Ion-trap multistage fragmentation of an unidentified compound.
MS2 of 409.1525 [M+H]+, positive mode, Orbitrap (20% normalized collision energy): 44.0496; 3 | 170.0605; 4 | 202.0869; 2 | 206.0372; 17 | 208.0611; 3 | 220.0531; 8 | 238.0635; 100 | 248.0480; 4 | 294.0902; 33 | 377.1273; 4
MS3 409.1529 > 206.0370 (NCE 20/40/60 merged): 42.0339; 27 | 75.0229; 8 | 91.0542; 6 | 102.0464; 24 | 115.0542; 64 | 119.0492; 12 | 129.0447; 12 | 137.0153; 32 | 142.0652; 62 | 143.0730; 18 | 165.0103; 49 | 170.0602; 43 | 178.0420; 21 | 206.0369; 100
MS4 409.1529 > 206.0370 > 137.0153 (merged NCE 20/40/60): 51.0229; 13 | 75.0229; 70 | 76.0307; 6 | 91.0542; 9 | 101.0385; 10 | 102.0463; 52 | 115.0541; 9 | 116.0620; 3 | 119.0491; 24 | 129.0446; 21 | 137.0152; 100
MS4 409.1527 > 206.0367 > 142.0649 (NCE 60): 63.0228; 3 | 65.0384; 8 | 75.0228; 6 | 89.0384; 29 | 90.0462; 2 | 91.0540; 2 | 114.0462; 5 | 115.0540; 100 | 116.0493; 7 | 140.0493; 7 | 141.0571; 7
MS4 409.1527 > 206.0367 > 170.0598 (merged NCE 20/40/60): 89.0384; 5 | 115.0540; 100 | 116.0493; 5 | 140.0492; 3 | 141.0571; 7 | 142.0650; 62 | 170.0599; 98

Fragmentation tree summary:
C20H26ClN2O5+ -(C9H17NO4)-> C11H9ClNO+ -(CHClO)-> C10H8N+
C20H26ClN2O5+ -(C9H17NO4)-> C11H9ClNO+ -(ClH)-> C11H8NO+
Identify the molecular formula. C20H25ClN2O5
Compound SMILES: CCOC(=O)C1=C(COCCN)NC(C)=C(C(=O)OC)C1c1ccccc1Cl
Title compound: Levamlodipine
